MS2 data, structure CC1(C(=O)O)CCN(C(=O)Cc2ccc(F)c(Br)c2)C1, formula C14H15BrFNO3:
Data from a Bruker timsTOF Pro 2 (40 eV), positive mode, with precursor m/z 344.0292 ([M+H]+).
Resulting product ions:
over 30% | 186.956 [C7H5BrF+], 84.081 [C5H10N+]
5 to 30% | 112.076 [C6H10NO+], 130.086 [C6H12NO2+]
up to 5% | 108.037 [C7H5F+]
